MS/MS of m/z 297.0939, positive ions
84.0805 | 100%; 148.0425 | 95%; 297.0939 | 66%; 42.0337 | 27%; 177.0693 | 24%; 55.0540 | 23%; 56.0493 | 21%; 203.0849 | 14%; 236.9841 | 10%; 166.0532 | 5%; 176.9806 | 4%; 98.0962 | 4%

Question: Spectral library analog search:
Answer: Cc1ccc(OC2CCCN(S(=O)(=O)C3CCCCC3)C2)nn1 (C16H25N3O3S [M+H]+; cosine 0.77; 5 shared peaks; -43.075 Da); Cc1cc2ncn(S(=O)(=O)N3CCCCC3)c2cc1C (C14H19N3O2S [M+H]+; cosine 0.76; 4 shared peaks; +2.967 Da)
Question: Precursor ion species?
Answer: [M+H]+
Question: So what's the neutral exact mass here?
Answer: 296.0864
Question: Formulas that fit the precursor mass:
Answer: C8H14F2N6O2S (-0.3 ppm), C10H20N2O4S2 (+0.6 ppm), C10H12N6O5 (-1.0 ppm), C12H22Cl2N2S (-4.9 ppm); 22 CHNOPSFCl formulas within 5 ppm
Question: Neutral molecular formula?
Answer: C10H20N2O4S2
Question: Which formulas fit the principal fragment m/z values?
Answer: 177.0693 C6H13N2O2S+; 148.0425 C5H10NO2S+; 84.0805 C5H10N+; 55.0540 C4H7+; 42.0337 C2H4N+
Question: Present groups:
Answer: sulfone, sulfonamide, piperidine
Question: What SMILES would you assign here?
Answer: CCS(=O)(=O)C1CN(S(=O)(=O)N2CCCCC2)C1
Question: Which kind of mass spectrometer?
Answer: Orbitrap ID-X
Question: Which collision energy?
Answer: NCE 20/30/60 merged
